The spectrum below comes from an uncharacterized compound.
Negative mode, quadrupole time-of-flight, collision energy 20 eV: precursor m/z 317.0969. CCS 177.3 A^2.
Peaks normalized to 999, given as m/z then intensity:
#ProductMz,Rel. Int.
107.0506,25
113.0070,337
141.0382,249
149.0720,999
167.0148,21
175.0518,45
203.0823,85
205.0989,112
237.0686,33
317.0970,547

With [M-H]- as the ion type, we get M = 317.0969 + 1.0073 = 318.1042.
Formula: C16H18N2O3S, +1.1 ppm, RDBE 9 (one of 63 candidates at 10 ppm).
Which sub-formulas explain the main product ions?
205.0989 C11H13N2O2-, loss of C5H4OS
203.0823 C11H11N2O2-, loss of C5H6OS
175.0518 C9H7N2O2-, loss of C7H10OS
149.0720 C8H9N2O-, loss of C8H8O2S
141.0382 C7H9OS-, loss of C9H8N2O2
113.0070 C5H5OS-, loss of C11H12N2O2
For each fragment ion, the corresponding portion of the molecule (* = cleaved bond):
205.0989 *C(C)C(=O)Nc1cccc(C(=O)NC)c1
203.0823 *C(C)C(=O)Nc1cccc(C(=O)NC)c1
175.0518 *C(=O)Nc1cccc(C(=O)NC)c1
149.0720 *Nc1cccc(C(=O)NC)c1
Confirmed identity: N-methyl-3-{2-[(2-methylfuran-3-yl)sulfanyl]propanamido}benzamide, C16H18N2O3S, CNC(=O)c1cccc(NC(=O)C(C)Sc2ccoc2C)c1
